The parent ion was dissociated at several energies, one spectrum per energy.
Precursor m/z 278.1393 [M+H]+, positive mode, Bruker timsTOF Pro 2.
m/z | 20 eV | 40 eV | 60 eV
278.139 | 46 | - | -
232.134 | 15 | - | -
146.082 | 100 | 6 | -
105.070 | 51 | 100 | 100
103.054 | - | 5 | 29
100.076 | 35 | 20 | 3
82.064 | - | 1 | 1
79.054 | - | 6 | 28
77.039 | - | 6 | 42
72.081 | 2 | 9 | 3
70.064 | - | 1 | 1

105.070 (C8H9+) becomes the base peak at high energy, while 146.082 (C6H12NO3+) holds that role at low energy.
Q: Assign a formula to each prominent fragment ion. 232.134 C14H18NO2+; 146.082 C6H12NO3+; 105.070 C8H9+; 103.054 C8H7+; 100.076 C5H10NO+; 79.054 C6H7+; 77.039 C6H5+
Determine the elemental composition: C15H19NO4
Translate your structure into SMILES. Cc1ccccc1CC(=O)N1CC(C)OC(C(=O)O)C1
